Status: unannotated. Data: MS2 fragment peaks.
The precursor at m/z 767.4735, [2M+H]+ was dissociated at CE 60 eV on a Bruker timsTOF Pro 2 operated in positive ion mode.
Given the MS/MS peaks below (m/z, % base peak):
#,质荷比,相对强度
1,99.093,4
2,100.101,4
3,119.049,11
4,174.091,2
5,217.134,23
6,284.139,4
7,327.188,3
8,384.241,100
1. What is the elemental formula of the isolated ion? C42H59N10O4+
2. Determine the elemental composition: C21H29N5O2
3. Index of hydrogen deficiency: 10
4. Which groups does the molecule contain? amide; tertiary amine; benzene ring; piperidine; piperazine
5. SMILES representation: Cc1noc(C2CCN(C(=O)c3cccc(CN4CCN(C)CC4)c3)CC2)n1
